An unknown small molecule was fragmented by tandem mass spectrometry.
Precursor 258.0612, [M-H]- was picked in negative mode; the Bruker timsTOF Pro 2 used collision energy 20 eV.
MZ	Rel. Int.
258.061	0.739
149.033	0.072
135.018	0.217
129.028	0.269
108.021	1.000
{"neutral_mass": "259.0681", "precursor_ion": "C9H7F3N5O-", "fragments": "149.033 C5H4F3N2-, 135.018 C4H2F3N2-, 108.021 C4H2N3O-", "formula": "C9H8F3N5O", "rdbe": "7", "groups": "amide, pyrazole, trifluoromethyl", "smiles": "n1cc(NC(=O)Cn2ccc(C(F)(F)F)n2)c[nH]1"}
